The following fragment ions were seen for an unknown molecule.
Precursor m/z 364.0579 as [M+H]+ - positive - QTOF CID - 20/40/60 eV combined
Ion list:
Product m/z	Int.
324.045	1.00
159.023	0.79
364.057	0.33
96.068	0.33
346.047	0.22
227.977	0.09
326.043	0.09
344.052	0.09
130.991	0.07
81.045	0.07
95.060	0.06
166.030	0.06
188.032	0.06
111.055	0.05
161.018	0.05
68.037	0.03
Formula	C13H12F3N3O4S
Smiles	CCn1cc(S(=O)(=O)Nc2ccc(C(=O)O)c(C(F)(F)F)c2)cn1
